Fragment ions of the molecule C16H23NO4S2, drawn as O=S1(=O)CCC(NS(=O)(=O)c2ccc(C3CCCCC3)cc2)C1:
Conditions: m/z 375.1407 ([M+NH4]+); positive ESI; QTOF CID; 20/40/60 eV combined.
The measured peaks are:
BIG PEAKS, >30% at m/z 358.1142 [C16H24NO4S2+] 223.0793 [C12H15O2S+] 159.1176 [C12H15+] 91.0546 [C7H7+].
MID-SIZE PEAKS, 5-30% at m/z 360.1108 187.1237 117.0701 [C9H9+] 105.0704 [C8H9+].
